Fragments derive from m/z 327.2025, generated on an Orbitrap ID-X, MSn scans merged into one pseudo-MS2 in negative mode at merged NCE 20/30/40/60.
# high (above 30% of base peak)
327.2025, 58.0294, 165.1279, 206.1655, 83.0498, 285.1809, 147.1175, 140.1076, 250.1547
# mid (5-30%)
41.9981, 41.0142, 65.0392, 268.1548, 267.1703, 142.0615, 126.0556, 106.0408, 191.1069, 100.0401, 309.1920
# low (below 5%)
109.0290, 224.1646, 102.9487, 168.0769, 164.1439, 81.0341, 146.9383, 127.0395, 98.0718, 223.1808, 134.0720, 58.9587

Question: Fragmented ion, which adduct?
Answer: [M-H]-
Question: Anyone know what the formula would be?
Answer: C15H28N4O4
Question: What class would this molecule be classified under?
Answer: Amino acids, peptides, and analogues
Question: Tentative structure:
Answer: CCC(CC)C(NC(C)=O)C1C(N=C(N)N)CC(C(=O)O)C1O
Question: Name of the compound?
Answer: Peramivir
